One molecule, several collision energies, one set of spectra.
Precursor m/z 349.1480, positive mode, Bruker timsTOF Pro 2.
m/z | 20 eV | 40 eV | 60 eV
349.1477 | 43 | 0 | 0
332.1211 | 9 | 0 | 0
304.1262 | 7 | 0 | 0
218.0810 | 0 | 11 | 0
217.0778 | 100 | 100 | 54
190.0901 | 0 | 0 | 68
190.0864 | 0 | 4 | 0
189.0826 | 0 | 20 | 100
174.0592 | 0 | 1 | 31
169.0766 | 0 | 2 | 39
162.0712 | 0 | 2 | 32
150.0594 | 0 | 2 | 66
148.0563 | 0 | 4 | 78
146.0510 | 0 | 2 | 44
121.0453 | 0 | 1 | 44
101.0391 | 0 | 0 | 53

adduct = [M+H]+
formula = C17H18F2N4O2
name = (2S,4R)-1-[4-(3,5-dimethyl-1H-pyrazol-1-yl)-3-fluorobenzoyl]-4-fluoropyrrolidine-2-carboxamide
smiles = Cc1cc(C)n(-c2ccc(C(=O)N3CC(F)CC3C(N)=O)cc2F)n1
